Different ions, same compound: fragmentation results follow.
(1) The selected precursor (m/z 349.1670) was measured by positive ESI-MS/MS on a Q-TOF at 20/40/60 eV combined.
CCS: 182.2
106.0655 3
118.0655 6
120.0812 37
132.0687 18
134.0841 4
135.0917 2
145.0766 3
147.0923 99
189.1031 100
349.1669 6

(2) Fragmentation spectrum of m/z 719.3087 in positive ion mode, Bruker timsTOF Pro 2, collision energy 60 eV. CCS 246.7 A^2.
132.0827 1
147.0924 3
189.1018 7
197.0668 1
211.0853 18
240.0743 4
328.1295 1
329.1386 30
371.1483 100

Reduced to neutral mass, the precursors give 348.1597 from 349.1670 as [M+H]+, 348.1597 from 719.3087 as [2M+Na]+.
1. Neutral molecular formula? C20H20N4O2
2. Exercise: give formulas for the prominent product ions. from the [M+H]+ precursor, 189.1031 C11H13N2O+, 147.0923 C9H11N2+, 132.0687 C8H8N2+, 120.0812 C8H10N+, 118.0655 C8H8N+
3. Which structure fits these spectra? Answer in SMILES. c12cccc(NCc3nc(-c4cccc(C)c4)no3)c1N(C(C)=O)CC2
